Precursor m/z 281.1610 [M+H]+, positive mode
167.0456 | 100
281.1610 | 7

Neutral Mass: 280.1535
Formula: C13H20N4O3
Fragments: 167.0456 C7H7N2O3+
Groups: amide; methoxy; secondary amine; piperazine; pyrimidine
Smiles: COc1ncnc(OC)c1C(=O)N1CC(C)NC(C)C1
Instrument: Bruker timsTOF Pro 2
Collision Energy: 20 eV
Ccs: 162.7
